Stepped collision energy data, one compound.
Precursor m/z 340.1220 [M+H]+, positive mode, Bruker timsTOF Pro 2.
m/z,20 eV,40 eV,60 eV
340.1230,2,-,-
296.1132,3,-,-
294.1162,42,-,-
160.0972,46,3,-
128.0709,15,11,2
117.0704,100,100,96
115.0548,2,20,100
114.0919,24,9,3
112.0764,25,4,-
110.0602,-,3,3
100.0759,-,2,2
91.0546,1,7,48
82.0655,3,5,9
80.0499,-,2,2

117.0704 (C9H9+) rules the low-energy spectrum, and 115.0548 (C9H7+) rules the high-energy one.
FRAGMENTS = 294.1162 C15H20NO3S+, 160.0972 C7H14NO3+, 128.0709 C6H10NO2+, 117.0704 C9H9+, 115.0548 C9H7+, 114.0919 C6H12NO+, 112.0764 C6H10NO+, 91.0546 C7H7+
FORMULA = C16H21NO5S
SMILES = COC1(C(=O)O)CCCN(S(=O)(=O)C2Cc3ccccc3C2)C1
